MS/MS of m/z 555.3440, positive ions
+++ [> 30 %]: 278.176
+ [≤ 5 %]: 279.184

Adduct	[2M+H]+
Neutral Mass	277.1678
Formula	C16H23NO3
Fragments	278.176 C16H24NO3+
Instrument	Bruker timsTOF Pro 2
Collision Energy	20 eV
Ccs	236.4
